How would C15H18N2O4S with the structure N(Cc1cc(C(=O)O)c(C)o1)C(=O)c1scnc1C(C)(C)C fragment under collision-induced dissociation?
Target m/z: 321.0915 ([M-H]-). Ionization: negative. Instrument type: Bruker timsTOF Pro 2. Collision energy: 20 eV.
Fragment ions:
# tall (> 30 %)
136.041 [C7H6NO2-]; 140.054 [C7H10NS-]; 220.032 [C10H8N2O2S-]; 277.103 [C14H17N2O2S-]; 321.092 [C15H17N2O4S-]
# medium (5–30 %)
137.024 [C7H5O3-]; 148.040 [C8H6NO2-]; 235.067
CCS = 189.6
